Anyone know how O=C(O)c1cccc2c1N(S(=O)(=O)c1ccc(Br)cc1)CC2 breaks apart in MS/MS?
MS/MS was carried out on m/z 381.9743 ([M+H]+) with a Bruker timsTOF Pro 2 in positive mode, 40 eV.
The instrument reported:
Abundant [above 30% of base peak]: 145.053,163.063. Less abundant [5-30%]: 90.048,116.052.
Collision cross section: 247.5
